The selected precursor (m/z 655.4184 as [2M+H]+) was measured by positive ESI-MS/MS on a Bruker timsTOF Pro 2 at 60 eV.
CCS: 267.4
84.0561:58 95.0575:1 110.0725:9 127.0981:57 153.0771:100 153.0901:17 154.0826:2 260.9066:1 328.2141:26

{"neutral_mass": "327.2059", "formula": "C18H25N5O", "smiles": "c1ccccc1C1CCC(NC(=O)NC(C)c2nncn2C)CC1"}
